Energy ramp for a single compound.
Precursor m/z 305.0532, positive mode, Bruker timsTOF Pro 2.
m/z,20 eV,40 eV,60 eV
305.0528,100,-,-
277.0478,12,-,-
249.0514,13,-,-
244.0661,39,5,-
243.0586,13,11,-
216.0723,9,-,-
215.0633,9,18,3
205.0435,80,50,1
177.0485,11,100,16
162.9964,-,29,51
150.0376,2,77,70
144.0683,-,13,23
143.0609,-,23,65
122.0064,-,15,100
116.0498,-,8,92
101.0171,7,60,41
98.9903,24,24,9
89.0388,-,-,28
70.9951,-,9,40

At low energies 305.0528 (C13H13N4OS2+) dominates the spectrum; 122.0064 (C6H4NS+) does so at high energies.
Question: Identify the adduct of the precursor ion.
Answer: [M+H]+
Question: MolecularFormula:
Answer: C13H12N4OS2
Question: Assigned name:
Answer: N-(3-cyano-4,5,6,7-tetrahydro-1-benzothiophen-2-yl)-4-methyl-1,2,3-thiadiazole-5-carboxamide
Question: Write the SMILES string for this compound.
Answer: Cc1nnsc1C(=O)Nc1sc2c(c1C#N)CCCC2
